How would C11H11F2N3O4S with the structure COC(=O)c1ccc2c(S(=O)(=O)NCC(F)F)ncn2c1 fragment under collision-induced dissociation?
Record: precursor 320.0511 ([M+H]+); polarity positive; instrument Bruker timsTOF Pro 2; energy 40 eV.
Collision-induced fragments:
tall (over 30%): m/z 136.0399
medium (5 to 30%): m/z 120.0437 145.0410 147.0552 [C8H7N2O+] 148.0393 164.0351 175.0516
short (up to 5%): m/z 92.0485 117.0444 [C7H5N2+] 154.0506
CCS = 165.0
